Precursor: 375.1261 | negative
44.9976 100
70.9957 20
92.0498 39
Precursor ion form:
[M+Cl]-
Formulas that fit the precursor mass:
C15H24N4O3S (-0.6 ppm), C15H30ClO4P (-1.0 ppm), C13H18F2N8O (-1.4 ppm), C12H22F2N4O5 (+2.6 ppm); 22 CHNOPSFCl formulas within 5 ppm
From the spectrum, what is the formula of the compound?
C15H24N4O3S
In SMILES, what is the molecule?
CN(C)S(=O)(=O)N1CCC(CNC(=O)Nc2ccccc2)CC1
Which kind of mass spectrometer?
Orbitrap ID-X
Collision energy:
60% (normalized)
